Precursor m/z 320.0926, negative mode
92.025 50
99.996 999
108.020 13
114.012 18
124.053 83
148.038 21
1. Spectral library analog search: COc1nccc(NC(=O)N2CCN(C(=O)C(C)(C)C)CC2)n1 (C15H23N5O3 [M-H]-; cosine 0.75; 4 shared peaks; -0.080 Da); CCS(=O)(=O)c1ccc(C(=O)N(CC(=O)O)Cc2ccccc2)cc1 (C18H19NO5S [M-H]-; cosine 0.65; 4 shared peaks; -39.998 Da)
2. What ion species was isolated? [M-H]-
3. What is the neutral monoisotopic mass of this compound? 321.0993
4. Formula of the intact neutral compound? C14H16ClN5O2
5. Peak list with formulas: 99.996 C4H3ClN-; 92.025 C4H2N3-
6. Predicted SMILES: COc1ccnc(N2CCN(C(=O)c3cc(Cl)c[nH]3)CC2)n1
7. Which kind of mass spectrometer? Bruker timsTOF Pro 2
8. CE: 60 eV
9. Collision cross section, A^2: 179.9
